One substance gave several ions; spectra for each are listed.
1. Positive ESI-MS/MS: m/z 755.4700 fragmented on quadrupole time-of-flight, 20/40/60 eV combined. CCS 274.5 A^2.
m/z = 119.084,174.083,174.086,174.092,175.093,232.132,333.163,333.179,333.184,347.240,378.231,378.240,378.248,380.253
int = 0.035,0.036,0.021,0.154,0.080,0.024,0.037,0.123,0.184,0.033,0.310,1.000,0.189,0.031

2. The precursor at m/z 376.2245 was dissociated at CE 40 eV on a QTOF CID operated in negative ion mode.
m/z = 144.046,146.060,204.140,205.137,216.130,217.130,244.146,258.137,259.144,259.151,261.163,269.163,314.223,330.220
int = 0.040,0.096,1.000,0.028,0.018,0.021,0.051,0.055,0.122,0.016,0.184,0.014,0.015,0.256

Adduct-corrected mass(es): 377.2314 from 755.4700 as [2M+H]+; 377.2318 from 376.2245 as [M-H]-.
Q: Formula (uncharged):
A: C20H31N3O4
Q: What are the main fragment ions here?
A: from the [2M+H]+ precursor, 378.240 C20H32N3O4+; 333.179 C18H25N2O4+; 174.092 C11H12NO+
Q: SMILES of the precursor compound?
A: CC1CN(Cc2ccc(C(=O)N(CCN(C)C)CC(=O)O)cc2)CC(C)O1
